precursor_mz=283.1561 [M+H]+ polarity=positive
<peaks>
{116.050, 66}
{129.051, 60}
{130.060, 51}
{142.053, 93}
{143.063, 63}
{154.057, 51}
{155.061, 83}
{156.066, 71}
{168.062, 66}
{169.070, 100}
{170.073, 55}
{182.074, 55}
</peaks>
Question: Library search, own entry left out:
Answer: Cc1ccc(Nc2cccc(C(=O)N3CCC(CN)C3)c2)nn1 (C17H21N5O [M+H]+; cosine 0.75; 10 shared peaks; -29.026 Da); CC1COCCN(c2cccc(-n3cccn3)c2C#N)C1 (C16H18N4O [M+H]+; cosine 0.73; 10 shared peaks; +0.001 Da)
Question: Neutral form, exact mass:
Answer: 282.1481
Question: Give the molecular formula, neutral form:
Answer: C16H18N4O
Question: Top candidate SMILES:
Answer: CC1CN(c2cccc(-n3cccn3)c2C#N)CCCO1
Question: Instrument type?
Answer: Bruker timsTOF Pro 2
Question: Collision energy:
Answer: 60 eV
Question: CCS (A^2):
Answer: 166.5
